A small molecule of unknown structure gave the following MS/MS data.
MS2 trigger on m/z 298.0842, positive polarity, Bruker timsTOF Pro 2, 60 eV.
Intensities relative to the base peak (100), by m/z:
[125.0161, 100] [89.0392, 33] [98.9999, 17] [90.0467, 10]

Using [M+H]+, the arithmetic 298.0842 - 1.0073 gives 297.0769 Da for M.
Formula: C14H16ClNO4, +0.5 ppm, RDBE 7 (one of 42 candidates at 10 ppm).
Fragment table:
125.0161 C7H6Cl+, loss of C7H11NO4; chlorobenzyl
90.0467 C7H6+, loss of C7H11ClNO4
89.0392 C7H5+, loss of C7H12ClNO4
Give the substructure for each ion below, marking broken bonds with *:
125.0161 *Cc1ccccc1Cl
90.0467 *Cc1ccccc1*
89.0392 *Cc1ccccc1*
The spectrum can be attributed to 2-{2-[(2-chlorophenyl)methoxy]-N-cyclopropylacetamido}acetic acid, C14H16ClNO4, O=C(O)CN(C(=O)COCc1ccccc1Cl)C1CC1.
